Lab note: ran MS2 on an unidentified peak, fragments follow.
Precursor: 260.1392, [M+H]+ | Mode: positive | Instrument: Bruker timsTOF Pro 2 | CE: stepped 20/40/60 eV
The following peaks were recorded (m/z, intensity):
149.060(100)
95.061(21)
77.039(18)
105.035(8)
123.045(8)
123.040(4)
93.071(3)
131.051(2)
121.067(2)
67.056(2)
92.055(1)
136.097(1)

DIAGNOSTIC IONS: 77.039 = phenyl
FORMULA: C14H17N3O2
RDBE: 8
SMILES: Cn1cc(CNCc2ccc3c(c2)OCCO3)cn1
